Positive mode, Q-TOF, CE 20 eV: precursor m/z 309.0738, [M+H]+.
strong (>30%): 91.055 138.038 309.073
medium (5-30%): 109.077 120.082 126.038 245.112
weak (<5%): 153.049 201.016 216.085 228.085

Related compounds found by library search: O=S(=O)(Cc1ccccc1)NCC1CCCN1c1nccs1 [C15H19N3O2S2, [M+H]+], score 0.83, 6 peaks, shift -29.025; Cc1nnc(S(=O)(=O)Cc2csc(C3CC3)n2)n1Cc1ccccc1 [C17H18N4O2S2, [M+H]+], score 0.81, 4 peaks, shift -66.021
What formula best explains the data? C14H16N2O2S2
Label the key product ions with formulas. 201.016 C7H9N2OS2+; 153.049 C7H9N2S+; 138.038 C7H8NS+; 126.038 C6H8NS+; 91.055 C7H7+
Groups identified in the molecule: sulfonamide, benzene ring, thiazole
Tentative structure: O=S(=O)(Cc1ccccc1)NCc1nc(C2CC2)cs1
